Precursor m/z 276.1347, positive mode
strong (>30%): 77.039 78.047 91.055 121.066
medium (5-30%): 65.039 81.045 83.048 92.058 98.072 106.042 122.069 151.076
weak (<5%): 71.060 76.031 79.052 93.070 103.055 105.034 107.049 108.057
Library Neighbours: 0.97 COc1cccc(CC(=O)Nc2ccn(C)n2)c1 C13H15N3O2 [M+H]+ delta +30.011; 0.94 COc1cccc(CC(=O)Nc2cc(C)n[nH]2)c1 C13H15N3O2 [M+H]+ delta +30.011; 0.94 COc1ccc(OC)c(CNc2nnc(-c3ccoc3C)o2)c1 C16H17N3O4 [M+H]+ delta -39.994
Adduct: [M+H]+
Neutral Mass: 275.1270
Candidate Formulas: C14H17N3O3 (+1.6 ppm), C12H19F2N3S (+2.4 ppm), C11H21ClF3NO (+3.8 ppm); 16 CHNOPSFCl formulas within 10 ppm
Formula: C14H17N3O3
Fragments: 151.076 C9H11O2+, 121.066 C8H9O+, 105.034 C7H5O+, 98.072 C4H8N3+, 91.055 C7H7+, 81.045 C4H5N2+, 78.047 C6H6+, 77.039 C6H5+
Smiles: COc1ccc(CC(=O)Nc2ccn(C)n2)c(OC)c1
Instrument: Bruker timsTOF Pro 2
Collision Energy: 60 eV
Ccs: 164.3
